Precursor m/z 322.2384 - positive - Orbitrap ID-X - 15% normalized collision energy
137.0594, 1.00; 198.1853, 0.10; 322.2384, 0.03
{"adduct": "[M+H]+", "neutral_mass": "321.2304", "formula": "C19H31NO3", "fragments": "198.1853 C12H24NO+; 137.0594 C8H9O2+", "smiles": "c1(OC)cc(CNC(=O)CCCCCCCC(C)C)ccc1O", "name": "homodihydrocapsaicin", "main_family": "Solanaceae"}
